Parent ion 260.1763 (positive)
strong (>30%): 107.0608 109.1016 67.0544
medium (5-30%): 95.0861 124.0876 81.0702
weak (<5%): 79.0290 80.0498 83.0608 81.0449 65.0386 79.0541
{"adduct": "[M+H]+", "candidate_formulas": "C15H21N3O (+2.2 ppm), C14H26ClNO (-4.9 ppm), C10H21F4N3 (+7.2 ppm); 6 CHNOPSFCl formulas within 10 ppm", "formula": "C15H21N3O", "smiles": "CC(NC(=O)CC1CC2CCC1C2)c1cnccn1", "name": "2-{bicyclo[2.2.1]heptan-2-yl}-N-[(1S)-1-(pyrazin-2-yl)ethyl]acetamide", "instrument": "Bruker timsTOF Pro 2", "collision_energy": "40 eV", "ccs": "165.2"}
